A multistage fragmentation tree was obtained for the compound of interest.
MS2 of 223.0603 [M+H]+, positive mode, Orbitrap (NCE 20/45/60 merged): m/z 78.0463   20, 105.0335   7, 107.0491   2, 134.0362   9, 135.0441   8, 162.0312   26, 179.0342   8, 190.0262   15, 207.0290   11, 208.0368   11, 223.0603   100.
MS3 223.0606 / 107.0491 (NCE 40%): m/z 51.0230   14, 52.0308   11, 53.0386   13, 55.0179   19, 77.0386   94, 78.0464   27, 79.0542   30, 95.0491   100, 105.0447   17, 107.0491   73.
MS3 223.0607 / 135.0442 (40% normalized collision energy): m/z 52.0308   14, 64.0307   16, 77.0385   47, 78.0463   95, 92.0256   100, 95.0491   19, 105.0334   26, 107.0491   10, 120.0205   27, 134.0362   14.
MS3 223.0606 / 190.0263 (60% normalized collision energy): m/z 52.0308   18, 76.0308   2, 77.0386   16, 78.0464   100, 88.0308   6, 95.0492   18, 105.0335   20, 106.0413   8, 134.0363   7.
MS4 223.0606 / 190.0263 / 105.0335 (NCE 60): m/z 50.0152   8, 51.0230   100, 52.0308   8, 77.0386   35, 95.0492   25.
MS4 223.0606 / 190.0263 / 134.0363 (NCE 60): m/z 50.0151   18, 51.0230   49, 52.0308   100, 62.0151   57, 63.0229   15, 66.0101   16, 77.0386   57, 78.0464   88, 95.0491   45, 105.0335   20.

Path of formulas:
C11H11O5+, minus C3H4O3 gives C8H7O2+
C11H11O5+, minus CH5O gives C10H6O4+, minus C2O2 gives C8H6O2+
1. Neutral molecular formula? C11H10O5
2. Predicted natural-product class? Shikimates and Phenylpropanoids > Coumarins
3. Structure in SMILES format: COc1cc2ccc(=O)oc2c(OC)c1O
4. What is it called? Isofraxidin
